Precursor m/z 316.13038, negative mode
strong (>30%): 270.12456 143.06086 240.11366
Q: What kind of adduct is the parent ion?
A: [M+HCOO]-
Q: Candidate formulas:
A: C15H17N3O2 (+0.4 ppm), C8H17N9S (-2.2 ppm), C10H18ClN7 (+3.5 ppm); 9 CHNOPSFCl formulas within 5 ppm
Q: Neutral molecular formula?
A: C15H17N3O2
Q: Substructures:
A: amide; benzene ring; imidazole
Q: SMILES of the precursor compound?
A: CC1(CNC(=O)c2cnc(-c3ccccc3)[nH]2)COC1
Q: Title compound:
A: N-[(3-methyloxetan-3-yl)methyl]-2-phenyl-1H-imidazole-4-carboxamide
Q: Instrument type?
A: Orbitrap ID-X
Q: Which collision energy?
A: NCE 20/30/60 merged
